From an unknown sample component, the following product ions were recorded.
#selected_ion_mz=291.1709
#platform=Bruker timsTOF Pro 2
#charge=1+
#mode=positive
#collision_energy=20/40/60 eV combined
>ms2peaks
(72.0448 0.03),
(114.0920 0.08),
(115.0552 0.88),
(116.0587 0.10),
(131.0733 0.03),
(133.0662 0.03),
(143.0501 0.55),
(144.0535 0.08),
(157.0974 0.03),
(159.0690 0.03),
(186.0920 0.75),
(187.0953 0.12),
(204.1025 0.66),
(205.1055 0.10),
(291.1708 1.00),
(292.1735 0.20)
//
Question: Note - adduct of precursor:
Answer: [M+H]+
Question: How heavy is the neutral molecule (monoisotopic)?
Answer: 290.1630
Question: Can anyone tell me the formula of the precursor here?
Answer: C16H23N2O3+
Question: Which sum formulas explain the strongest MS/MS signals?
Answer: 204.1025 C12H14NO2+; 186.0920 C12H12NO+; 115.0552 C9H7+
Question: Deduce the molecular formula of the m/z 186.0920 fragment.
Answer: C12H12NO+
Question: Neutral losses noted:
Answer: C4H9NO (morpholine) to 204.1025
Question: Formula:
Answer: C16H22N2O3
Question: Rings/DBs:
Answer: 7
Question: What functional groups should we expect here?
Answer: amide; alcohol; tertiary amine; benzene ring; morpholine
Question: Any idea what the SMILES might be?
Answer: O=C(NCCN1CCOCC1)C1(O)Cc2ccccc2C1
Question: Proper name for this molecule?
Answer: 2-hydroxy-N-[2-(morpholin-4-yl)ethyl]-2,3-dihydro-1H-indene-2-carboxamide
